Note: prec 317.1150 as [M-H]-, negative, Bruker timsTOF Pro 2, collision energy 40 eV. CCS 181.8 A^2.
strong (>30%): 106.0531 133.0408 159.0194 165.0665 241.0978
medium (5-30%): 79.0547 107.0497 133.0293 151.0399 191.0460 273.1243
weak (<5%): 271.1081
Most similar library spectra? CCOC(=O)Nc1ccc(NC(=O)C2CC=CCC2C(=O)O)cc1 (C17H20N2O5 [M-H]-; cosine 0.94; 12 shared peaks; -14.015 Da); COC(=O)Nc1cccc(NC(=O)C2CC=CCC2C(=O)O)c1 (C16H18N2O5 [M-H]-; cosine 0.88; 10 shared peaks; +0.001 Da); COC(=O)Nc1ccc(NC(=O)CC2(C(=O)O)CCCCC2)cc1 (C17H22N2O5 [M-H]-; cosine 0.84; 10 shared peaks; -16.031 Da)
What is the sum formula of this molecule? C16H18N2O5
MS2 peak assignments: 241.0978 C14H13N2O2-, 165.0665 C8H9N2O2-, 159.0194 C8H3N2O2-, 133.0408 C7H5N2O-, 107.0497 C7H7O-
Top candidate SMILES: COC(=O)Nc1ccc(NC(=O)C2CC=CCC2C(=O)O)cc1
